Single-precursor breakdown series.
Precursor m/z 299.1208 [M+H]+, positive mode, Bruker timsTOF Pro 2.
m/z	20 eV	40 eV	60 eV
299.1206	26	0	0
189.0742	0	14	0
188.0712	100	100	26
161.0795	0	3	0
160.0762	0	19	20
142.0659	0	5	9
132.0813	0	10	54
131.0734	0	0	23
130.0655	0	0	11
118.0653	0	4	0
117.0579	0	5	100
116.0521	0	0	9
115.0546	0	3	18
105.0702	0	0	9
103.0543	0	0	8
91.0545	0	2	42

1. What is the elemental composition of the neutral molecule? C14H16F2N2O3
2. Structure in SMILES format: CN1C(=O)CCc2cc(C(=O)NCC(O)C(F)F)ccc21
